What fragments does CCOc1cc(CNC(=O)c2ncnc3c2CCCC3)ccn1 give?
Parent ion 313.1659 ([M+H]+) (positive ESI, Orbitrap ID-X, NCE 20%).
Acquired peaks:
267.124|3 C15H15N4O+
285.135|24 C15H17N4O2+
313.166|100 C17H21N4O2+
